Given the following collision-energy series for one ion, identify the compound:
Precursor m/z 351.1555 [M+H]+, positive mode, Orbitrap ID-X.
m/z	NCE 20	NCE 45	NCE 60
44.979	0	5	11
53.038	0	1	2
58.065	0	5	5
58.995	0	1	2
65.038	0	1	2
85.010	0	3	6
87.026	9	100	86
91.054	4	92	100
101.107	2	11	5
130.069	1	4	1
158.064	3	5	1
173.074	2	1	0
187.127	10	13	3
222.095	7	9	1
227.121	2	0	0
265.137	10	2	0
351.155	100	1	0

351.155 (C18H27N2OS2+) dominates at low energy and 91.054 (C7H7+) at high energy.
{"fragments": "187.127 C9H19N2S+; 101.107 C5H13N2+; 91.054 C7H7+; 87.026 C4H7S+; 44.979 CHS+", "formula": "C18H26N2OS2", "smiles": "C1CSCC1N1CCCN(C(=O)CSCc2ccccc2)CC1"}
